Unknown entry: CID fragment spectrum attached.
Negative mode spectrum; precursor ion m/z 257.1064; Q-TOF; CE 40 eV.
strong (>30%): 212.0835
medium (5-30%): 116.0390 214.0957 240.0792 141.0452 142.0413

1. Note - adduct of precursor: [M-H]-
2. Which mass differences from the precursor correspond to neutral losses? H3N (ammonia) to 240.0792; CH3NO (formamide (or NH3 + CO)) to 212.0835
3. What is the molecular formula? C13H14N4O2
4. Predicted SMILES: NC(=O)C1CCCN1C(=O)c1ccc2[nH]cnc2c1
